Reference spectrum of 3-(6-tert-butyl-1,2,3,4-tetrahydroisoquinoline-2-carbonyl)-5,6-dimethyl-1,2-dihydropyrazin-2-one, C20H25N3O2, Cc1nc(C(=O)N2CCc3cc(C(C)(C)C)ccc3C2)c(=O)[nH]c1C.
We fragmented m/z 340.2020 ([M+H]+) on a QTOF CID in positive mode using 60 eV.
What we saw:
m/z	Relative	label
82.0285	10	C4H4NO+
95.0607	29	C5H7N2+
123.0562	100	C6H7N2O+
134.0964	23	C9H12N+
143.0862	8	C11H11+
158.0968	41	C11H12N+
173.1204	41	C12H15N+
188.1437	15	C13H18N+
